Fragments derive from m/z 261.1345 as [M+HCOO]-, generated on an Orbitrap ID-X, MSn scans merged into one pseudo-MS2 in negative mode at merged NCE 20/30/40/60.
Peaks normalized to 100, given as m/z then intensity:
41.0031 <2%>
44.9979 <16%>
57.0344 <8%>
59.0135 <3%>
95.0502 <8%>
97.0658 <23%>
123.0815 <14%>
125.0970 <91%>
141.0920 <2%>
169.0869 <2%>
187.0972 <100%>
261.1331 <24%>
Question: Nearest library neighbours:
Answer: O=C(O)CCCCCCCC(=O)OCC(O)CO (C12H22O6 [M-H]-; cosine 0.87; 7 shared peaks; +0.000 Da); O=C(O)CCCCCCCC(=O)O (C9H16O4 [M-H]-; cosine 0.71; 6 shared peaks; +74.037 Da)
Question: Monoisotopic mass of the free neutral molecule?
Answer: 216.1362
Question: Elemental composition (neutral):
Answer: C11H20O4
Question: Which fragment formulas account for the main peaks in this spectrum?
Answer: 187.0972 C9H15O4-, 125.0970 C8H13O-, 123.0815 C8H11O-, 97.0658 C6H9O-, 44.9979 CHO2-
Question: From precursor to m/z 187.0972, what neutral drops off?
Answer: C3H6O2
Question: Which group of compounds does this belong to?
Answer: Fatty Acyls / Fatty alcohols
Question: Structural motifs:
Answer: lactone, alcohol
Question: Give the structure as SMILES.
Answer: CCCCCC(O)C1CC(CO)OC1=O
Question: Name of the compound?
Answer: 3-(1-hydroxyhexyl)-5-(hydroxymethyl)oxolan-2-one
